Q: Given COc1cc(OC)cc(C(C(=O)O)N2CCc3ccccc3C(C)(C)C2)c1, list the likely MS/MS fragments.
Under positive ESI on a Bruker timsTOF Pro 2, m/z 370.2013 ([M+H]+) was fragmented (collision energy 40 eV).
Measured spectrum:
- Abundant (over 30%): 139.0757 [C8H11O2+] 163.0394 [C9H7O3+] 176.1437 [C12H18N+] 195.0656 [C10H11O4+]
- Less abundant (5 to 30%): 105.0704 [C8H9+] 117.0703 [C9H9+] 124.0521 [C7H8O2+] 151.0757 [C9H11O2+] 166.0869 [C9H12NO2+] 167.0705 [C9H11O3+] 174.1281 [C12H16N+] 294.1855 [C20H24NO+] 324.1964 [C21H26NO2+] 326.2124 [C21H28NO2+]
- Low abundance (up to 5%): 107.0495 [C7H7O+] 119.0735 [C8H9N+] 119.0857 [C9H11+] 145.1011 [C11H13+] 157.1014 [C12H13+]
Collision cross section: 189.8
